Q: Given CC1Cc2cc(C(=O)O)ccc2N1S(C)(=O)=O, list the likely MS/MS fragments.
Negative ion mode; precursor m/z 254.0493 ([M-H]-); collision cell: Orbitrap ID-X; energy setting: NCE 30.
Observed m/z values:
63.9623, 4 O2S-
78.9856, 50 CH3O2S-
130.0659, 4 C9H8N-
132.0452, 13 C8H6NO-
147.0686, 26 C9H9NO-
160.0401, 62 C9H6NO2-
175.0635, 100 C10H9NO2-
180.0121, 5 C8H6NO2S-
195.0355, 15 C9H9NO2S-
210.0589, 40 C10H12NO2S-
254.0488, 9 C11H12NO4S-
